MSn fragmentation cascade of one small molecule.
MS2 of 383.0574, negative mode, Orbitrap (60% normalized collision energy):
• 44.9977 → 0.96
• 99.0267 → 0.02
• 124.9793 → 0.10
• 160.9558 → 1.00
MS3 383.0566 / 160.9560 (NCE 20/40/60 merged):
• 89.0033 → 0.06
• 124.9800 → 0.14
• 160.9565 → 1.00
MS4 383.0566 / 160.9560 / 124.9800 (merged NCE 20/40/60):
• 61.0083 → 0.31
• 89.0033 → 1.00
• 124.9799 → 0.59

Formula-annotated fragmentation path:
C17H17Cl2N2O4-, minus C11H14N2O3 gives C6H3Cl2O-, minus ClH gives C6H2ClO-
- Which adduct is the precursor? [M+HCOO]-
- Predicted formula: C16H16Cl2N2O2
- So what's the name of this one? 4-(2,4-dichlorophenoxy)-N-(pyridin-4-ylmethyl)butanamide
- Putative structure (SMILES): c1cc(Cl)cc(Cl)c1OCCCC(=O)NCc1ccncc1
